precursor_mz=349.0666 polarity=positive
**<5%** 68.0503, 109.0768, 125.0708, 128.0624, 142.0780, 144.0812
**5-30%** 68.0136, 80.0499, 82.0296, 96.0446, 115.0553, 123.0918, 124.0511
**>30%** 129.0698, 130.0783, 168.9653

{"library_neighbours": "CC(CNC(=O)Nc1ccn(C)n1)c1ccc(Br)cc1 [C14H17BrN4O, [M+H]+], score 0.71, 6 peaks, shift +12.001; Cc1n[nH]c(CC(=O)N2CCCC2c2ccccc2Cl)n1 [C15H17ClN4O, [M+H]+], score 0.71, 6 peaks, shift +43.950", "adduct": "[M+H]+", "neutral_mass": "348.0586", "formula": "C15H17BrN4O", "groups": "amide, benzene ring, aryl bromide", "smiles": "CCn1cc(C(=O)N2CC(Cc3ccccc3Br)C2)nn1", "name": "4-{3-[(2-bromophenyl)methyl]azetidine-1-carbonyl}-1-ethyl-1H-1,2,3-triazole", "instrument": "Bruker timsTOF Pro 2", "collision_energy": "40 eV", "ccs": "255.5"}
